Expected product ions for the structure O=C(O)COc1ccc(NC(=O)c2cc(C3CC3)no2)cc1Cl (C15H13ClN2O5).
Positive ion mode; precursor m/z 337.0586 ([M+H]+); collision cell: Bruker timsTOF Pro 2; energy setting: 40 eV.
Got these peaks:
below 5%: 78.035 [C5H4N+],105.071,148.041 [C8H6NO2+],212.015,221.051 [C11H10ClN2O+],289.039 [C14H10ClN2O3+]
5-30%: 68.052 [C4H6N+],80.051 [C5H6N+],82.040,91.041 [C6H5N+],94.042,104.052,108.045 [C6H6NO+],110.061 [C6H8NO+],136.041 [C7H6NO2+],140.026,154.006 [C7H5ClNO+],155.010
above 30% of base peak: 82.066 [C5H8N+],142.006 [C6H5ClNO+]
Ion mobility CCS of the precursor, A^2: 168.3
